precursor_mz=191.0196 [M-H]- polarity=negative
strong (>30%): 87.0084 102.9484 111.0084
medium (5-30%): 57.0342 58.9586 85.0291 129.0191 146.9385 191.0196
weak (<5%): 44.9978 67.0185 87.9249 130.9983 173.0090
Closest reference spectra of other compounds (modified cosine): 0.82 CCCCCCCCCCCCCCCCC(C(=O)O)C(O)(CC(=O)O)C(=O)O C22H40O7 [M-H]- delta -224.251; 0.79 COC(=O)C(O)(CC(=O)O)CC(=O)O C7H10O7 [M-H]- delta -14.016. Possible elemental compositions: C6H8O7 (-0.7 ppm), C7H7ClF2N2 (+1.5 ppm). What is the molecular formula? C6H8O7. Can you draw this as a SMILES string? O=C(O)CC(O)(CC(=O)O)C(=O)O. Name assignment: citric acid. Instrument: Orbitrap ID-X. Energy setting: merged NCE 20/30.
